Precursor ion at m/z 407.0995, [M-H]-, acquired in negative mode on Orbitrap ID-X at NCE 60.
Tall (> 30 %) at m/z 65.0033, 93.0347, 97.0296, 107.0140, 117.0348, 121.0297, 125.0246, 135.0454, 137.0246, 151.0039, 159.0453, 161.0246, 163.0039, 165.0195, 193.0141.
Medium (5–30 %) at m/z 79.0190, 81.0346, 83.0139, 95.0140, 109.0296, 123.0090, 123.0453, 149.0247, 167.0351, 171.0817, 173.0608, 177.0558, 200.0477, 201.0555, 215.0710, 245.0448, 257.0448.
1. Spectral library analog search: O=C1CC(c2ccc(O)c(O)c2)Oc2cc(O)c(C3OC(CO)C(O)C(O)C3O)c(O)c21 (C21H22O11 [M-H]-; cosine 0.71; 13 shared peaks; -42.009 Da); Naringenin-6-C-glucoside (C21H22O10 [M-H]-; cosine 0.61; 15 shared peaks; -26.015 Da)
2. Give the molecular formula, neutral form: C19H20O10
3. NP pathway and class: Polyketides / Phloroglucinols / Acyl phloroglucinols
4. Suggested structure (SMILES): O=C(c1ccc(O)cc1)c1c(O)cc(O)c(C2OC(CO)C(O)C(O)C2O)c1O
5. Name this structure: Iriflophenone 3-C-glucoside
6. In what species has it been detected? Aquilaria sinensis
